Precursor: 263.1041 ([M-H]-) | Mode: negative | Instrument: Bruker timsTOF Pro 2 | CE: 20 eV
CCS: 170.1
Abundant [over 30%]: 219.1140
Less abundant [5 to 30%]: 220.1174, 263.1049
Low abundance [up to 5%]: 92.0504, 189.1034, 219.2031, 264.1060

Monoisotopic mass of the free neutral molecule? 264.1110
State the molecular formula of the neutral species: C13H16N2O4
Q: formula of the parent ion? C13H15N2O4-
Fragment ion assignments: 219.1140 C12H15N2O2-; 92.0504 C6H6N-
What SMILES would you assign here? Cc1nc(C(=O)NC2(C)CCOC2)ccc1C(=O)O
